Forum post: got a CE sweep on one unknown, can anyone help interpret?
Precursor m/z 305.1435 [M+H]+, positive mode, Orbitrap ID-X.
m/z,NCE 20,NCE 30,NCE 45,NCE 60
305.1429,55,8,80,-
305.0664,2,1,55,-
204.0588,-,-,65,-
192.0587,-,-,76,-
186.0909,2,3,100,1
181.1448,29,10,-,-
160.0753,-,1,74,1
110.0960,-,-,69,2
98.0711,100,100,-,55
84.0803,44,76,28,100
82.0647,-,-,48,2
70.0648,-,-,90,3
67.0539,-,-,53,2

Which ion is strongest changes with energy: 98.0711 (C4H8N3+) at the low end, 84.0803 (C5H10N+) at the high end.
Question: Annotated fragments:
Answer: 181.1448 C9H17N4+; 110.0960 C7H12N+; 98.0711 C4H8N3+; 84.0803 C5H10N+; 82.0647 C5H8N+; 70.0648 C4H8N+; 67.0539 C5H7+
Question: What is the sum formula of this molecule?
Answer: C15H20N4OS
Question: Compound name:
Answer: 1-[2-(4-ETHYL-4H-1,2,4-TRIAZOL-3-YL)PIPERIDIN-1-YL]-2-(THIOPHEN-3-YL)ETHAN-1-ONE
Question: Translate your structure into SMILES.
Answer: n1ncn(CC)c1C1CCCCN1C(=O)Cc1ccsc1
